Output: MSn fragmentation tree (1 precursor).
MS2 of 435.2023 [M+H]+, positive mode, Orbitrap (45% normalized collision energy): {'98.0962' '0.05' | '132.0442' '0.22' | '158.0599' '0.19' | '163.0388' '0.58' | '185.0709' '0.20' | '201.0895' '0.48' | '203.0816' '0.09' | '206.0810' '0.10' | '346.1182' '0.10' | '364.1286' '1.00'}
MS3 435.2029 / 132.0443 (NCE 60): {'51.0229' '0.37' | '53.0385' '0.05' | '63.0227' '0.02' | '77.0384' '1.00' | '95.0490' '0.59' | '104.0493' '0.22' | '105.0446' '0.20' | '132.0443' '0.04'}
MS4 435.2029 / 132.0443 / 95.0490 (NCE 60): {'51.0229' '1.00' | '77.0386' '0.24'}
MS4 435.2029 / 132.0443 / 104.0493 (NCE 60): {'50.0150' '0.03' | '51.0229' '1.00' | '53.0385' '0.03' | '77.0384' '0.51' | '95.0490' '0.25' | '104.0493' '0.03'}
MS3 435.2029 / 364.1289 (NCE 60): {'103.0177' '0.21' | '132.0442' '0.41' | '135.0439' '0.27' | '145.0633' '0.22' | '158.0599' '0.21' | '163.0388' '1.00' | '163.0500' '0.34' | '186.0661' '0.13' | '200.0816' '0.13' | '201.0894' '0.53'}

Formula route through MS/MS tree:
C24H27N4O4+, minus C16H21N3O3 gives C8H6NO+, minus CO gives C7H6N+
C24H27N4O4+, minus C4H9N gives C20H18N3O4+
{"formula": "C24H26N4O4", "smiles": "COC(=O)c1ccc(C(=O)NCc2nn(CCN3CCCC3)c(=O)c3ccccc23)cc1"}
